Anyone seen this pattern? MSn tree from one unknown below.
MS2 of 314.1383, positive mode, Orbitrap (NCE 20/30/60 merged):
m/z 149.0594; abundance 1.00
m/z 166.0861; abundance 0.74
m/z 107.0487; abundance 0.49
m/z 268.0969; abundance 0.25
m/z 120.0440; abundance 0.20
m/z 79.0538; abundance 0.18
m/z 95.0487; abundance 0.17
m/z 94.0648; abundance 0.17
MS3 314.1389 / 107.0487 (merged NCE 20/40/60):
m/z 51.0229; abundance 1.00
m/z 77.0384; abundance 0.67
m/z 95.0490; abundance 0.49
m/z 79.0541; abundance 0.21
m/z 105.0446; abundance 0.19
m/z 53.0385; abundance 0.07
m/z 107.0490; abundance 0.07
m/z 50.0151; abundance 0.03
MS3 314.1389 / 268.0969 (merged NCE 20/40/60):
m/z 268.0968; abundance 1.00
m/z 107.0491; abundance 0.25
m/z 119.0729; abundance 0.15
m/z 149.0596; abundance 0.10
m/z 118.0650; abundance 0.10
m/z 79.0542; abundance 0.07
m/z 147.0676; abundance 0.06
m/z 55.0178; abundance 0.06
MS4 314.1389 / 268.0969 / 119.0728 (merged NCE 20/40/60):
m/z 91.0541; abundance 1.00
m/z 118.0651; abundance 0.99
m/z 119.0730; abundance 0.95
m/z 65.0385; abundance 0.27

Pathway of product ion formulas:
C18H20NO4+, minus C11H13NO3 gives C7H7O+
C18H20NO4+, minus C2H6O gives C16H14NO3+, minus C8H5O3 gives C8H9N+
Ionized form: [M+H]+
Give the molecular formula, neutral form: C18H19NO4
Give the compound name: ethyl 3-(3-phenoxypropanoylamino)benzoate
What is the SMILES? CCOC(=O)c1cccc(NC(=O)CCOc2ccccc2)c1
